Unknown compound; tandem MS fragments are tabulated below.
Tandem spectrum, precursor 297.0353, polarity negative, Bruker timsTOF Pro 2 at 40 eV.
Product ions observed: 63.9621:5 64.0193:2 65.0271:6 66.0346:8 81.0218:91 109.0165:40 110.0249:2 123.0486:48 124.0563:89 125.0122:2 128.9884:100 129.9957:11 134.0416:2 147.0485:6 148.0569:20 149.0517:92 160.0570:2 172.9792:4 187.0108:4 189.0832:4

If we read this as [M-H]-, the neutral should be 297.0353 + 1.0073 = 298.0426 Da.
formula_candidates=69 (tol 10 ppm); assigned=C12H11FN2O4S; error=+0.7 ppm; rdbe=8
Proposed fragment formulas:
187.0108 C7H6FNO2S-, loss of C5H4NO2
128.9884 C4H3NO2S-, loss of C8H7FNO2
124.0563 C7H7FN-, loss of C5H3NO4S
123.0486 C7H6FN-, loss of C5H4NO4S
109.0165 C5H3NO2-, loss of C7H7FNO2S
81.0218 C4H3NO-, loss of C8H7FNO3S
66.0346 C4H4N-, loss of C8H6FNO4S
65.0271 C4H3N-, loss of C8H7FNO4S
63.9621 O2S-, loss of C12H10FN2O2
The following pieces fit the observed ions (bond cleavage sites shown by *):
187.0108 *S(=O)(=O)Nc1ccc(F)cc1C
128.9884 *c1cc(S(*)(=O)=O)c[nH]1
124.0563 *Nc1ccc(F)cc1C
123.0486 *Nc1ccc(F)cc1C
Candidate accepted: Cc1cc(F)ccc1NS(=O)(=O)c1c[nH]c(C(=O)O)c1, C12H11FN2O4S.
